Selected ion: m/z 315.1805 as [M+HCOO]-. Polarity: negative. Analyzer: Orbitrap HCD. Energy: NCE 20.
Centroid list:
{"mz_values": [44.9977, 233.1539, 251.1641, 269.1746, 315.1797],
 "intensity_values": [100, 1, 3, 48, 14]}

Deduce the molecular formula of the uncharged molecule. C15H26O4
Proposed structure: CC1(C)CCCC2(C)C1C(O)C=C(CO)C2(O)CO
Known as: 12-Hydroxy-6-epi-albrassitriol
